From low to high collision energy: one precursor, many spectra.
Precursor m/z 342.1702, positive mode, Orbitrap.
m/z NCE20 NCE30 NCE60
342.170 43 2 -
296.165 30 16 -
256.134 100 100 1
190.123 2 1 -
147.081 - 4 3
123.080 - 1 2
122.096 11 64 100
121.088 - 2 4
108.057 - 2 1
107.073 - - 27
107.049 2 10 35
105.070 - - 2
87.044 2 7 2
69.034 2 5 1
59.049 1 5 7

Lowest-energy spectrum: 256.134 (C16H18NO2+) on top. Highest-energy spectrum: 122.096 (C8H12N+) on top.
Identify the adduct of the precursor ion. [M+H]+. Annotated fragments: 296.165 C19H22NO2+; 256.134 C16H18NO2+; 122.096 C8H12N+; 107.073 C7H9N+; 107.049 C7H7O+. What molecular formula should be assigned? C20H23NO4. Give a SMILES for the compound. Cc1cc(C)cc(NC(=O)Cc2ccc(OC(C)(C)C(=O)O)cc2)c1. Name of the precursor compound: Efaproxiral.
